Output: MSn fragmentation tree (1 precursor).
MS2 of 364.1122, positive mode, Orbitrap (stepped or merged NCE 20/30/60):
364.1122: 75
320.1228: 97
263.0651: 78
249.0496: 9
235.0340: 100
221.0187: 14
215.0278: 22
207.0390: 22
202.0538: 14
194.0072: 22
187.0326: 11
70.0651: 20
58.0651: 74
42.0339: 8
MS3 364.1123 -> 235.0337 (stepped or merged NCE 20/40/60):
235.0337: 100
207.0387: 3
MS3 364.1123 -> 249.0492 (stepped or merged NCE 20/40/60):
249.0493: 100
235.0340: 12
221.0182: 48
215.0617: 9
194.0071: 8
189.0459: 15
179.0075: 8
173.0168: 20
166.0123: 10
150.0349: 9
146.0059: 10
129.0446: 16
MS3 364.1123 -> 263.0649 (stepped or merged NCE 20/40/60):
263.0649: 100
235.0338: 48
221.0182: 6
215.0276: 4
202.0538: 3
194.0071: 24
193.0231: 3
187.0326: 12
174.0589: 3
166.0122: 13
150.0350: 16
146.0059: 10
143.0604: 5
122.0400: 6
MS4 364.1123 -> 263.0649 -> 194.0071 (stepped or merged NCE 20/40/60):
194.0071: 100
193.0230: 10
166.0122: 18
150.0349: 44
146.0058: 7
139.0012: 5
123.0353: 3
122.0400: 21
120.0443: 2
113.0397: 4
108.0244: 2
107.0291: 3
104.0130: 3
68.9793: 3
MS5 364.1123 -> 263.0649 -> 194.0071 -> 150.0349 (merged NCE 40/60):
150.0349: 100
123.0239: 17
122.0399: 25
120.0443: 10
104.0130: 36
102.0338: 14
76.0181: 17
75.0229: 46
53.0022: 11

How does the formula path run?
C17H19FN3O3S+ -(C6H11NO2)-> C11H8FN2OS+
C17H19FN3O3S+ -(C5H9NO2)-> C12H10FN2OS+
C17H19FN3O3S+ -(C4H7NO2)-> C13H12FN2OS+ -(C4H7N)-> C9H5FNOS+ -(CS)-> C8H5FNO+
PRECURSOR_TYPE: [M+H]+. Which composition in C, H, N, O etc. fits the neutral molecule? C17H18FN3O3S. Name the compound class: Organoheterocyclic compounds > Quinolines and derivatives > Quinoline carboxylic acids. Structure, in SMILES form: CN1CCN(c2c(F)cc3c(=O)c(C(=O)O)cn4c3c2SCC4)CC1. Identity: Rufloxacin.
